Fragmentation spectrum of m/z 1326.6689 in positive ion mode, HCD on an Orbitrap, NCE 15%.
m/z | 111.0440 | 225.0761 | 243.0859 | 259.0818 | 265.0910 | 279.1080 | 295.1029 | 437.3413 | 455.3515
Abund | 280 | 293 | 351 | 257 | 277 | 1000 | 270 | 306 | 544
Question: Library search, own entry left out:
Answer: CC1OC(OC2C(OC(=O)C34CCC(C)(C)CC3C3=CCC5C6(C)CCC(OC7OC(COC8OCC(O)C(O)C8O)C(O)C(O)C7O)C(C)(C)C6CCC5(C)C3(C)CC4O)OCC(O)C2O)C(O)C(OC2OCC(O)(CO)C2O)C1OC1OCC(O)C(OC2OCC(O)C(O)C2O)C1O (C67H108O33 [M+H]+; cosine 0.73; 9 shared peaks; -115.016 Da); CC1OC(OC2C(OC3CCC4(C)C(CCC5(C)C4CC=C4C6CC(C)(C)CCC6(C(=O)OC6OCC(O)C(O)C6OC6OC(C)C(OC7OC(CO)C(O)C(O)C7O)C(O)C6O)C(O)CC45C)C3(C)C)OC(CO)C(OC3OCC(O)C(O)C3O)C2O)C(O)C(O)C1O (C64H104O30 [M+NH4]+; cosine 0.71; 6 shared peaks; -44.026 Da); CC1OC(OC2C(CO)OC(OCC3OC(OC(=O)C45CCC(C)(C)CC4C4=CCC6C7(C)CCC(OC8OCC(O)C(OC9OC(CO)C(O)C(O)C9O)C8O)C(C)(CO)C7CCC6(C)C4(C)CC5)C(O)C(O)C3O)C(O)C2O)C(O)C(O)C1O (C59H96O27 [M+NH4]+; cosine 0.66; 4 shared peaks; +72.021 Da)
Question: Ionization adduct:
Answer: [M+NH4]+
Question: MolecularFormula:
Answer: C62H100O29
Question: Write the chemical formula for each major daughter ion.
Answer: 295.1029 C11H19O9+; 279.1080 C11H19O8+; 265.0910 C10H17O8+; 259.0818 C11H15O7+
Question: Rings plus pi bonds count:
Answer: 13
Question: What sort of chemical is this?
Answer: Lipids and lipid-like molecules > Prenol lipids > Terpene glycosides
Question: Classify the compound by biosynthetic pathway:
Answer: Terpenoids / Triterpenoids
Question: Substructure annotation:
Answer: ester, alcohol, glycoside
Question: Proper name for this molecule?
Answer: Astersaponin F
Question: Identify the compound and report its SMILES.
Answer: C1C2C3=CCC4C5(C)CCC(OC6OC(COC7OCC(O)C(O)C7O)C(O)C(O)C6O)C(C)(C)C5CCC4(C)C3(C)CC(O)C2(C(=O)OC2OCC(O)C(O)C2OC2OC(C)C(OC3OCC(O)C(OC4OCC(O)C(O)C4O)C3O)C(O)C2O)CCC1(C)C
Question: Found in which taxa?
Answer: Aster tataricus
